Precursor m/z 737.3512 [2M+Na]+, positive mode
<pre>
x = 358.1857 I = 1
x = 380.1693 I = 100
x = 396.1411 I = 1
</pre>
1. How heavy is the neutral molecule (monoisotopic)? 357.1801
2. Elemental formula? C18H23N5O3
3. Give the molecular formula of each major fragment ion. 380.1693 C18H23N5NaO3+
4. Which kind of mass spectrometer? Bruker timsTOF Pro 2
5. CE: 40 eV
6. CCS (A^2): 264.9
